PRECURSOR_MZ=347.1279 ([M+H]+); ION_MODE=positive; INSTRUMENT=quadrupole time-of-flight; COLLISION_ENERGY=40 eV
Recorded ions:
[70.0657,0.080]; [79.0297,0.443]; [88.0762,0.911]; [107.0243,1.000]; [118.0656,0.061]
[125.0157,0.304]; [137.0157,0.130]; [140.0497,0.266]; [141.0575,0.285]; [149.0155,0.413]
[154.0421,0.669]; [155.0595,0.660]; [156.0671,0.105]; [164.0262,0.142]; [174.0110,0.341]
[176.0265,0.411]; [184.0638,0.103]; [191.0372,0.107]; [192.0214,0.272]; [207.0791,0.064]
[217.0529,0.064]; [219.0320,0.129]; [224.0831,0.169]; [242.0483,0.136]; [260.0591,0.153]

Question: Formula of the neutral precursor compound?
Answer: C17H19ClN4O2
Question: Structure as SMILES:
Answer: Cc1nc(C#N)c(NCC(c2ccccc2Cl)N2CCOCC2)o1
